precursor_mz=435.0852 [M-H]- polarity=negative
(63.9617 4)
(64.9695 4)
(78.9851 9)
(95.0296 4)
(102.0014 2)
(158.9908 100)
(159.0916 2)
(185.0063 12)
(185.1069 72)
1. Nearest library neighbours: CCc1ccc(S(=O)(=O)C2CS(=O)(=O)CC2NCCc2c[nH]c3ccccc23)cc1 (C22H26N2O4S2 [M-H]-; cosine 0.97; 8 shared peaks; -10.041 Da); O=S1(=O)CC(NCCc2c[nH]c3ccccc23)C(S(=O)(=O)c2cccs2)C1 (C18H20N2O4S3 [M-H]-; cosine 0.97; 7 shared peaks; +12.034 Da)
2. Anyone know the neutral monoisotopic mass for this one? 436.0927
3. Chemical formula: C20H21FN2O4S2
4. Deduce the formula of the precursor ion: C20H20FN2O4S2-
5. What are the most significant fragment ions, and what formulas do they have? 95.0296 C6H4F-
6. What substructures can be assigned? sulfone; secondary amine; benzene ring; indole; aryl fluoride
7. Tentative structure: S1(=O)(=O)CC(NCCc2c[nH]c3ccccc23)C(S(=O)(=O)c2ccc(F)cc2)C1
8. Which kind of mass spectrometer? Orbitrap ID-X
9. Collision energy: NCE 30%
